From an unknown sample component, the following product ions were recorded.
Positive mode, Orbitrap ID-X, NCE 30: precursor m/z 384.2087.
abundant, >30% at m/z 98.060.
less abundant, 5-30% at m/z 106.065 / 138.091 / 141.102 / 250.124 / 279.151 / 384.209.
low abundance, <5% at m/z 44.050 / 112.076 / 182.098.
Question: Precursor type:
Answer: [M+H]+
Question: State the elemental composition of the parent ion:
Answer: C22H27FN3O2+
Question: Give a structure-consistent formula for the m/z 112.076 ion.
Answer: C6H10NO+
Question: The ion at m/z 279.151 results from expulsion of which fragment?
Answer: C7H7N
Question: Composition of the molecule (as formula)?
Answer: C22H26FN3O2
Question: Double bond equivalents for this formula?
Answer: 11
Question: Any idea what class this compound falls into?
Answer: Organoheterocyclic compounds / Azaspirodecane derivatives
Question: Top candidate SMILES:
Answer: O=C1NCN(c2ccccc2)C12CCN(CCCOc1ccc(F)cc1)CC2
Question: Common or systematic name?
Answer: Spiramide
Question: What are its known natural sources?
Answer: Spiraea japonica
